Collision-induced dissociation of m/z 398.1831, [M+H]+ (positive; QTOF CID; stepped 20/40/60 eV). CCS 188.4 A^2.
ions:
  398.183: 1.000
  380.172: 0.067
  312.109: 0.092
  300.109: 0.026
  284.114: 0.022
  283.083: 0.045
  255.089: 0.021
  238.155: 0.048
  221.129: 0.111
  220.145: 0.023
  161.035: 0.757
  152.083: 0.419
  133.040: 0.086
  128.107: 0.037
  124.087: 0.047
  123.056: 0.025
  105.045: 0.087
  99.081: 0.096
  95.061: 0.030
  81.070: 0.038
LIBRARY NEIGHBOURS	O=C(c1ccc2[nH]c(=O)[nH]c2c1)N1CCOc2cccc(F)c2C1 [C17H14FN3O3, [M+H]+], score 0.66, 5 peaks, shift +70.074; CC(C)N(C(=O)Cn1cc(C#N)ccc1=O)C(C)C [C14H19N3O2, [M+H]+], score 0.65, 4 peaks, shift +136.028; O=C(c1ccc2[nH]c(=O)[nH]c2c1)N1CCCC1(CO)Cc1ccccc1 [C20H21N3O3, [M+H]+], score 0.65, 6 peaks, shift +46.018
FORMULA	C20H23N5O4
GROUPS	lactam, benzene ring, imidazole
SMILES	O=C1CCC(c2noc(-c3cccc4[nH]c(=O)[nH]c34)n2)CN1CC1CCOCC1
